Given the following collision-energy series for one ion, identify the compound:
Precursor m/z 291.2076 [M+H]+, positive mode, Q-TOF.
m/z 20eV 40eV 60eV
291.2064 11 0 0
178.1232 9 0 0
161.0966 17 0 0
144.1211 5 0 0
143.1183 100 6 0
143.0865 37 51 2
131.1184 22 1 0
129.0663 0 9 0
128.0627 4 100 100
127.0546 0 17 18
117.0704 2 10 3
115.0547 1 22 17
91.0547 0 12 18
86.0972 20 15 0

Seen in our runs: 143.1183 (C7H15N2O+) tops the low-energy scan, 128.0627 (C10H8+) tops the high-energy scan.
- Major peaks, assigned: 161.0966 C11H13O+, 143.1183 C7H15N2O+, 143.0865 C11H11+, 131.1184 C6H15N2O+, 128.0627 C10H8+, 127.0546 C10H7+, 115.0547 C9H7+, 91.0547 C7H7+
- Proposed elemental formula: C17H26N2O2
- Any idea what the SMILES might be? CCC(CC)NC(=O)NCC1CCOC1c1ccccc1
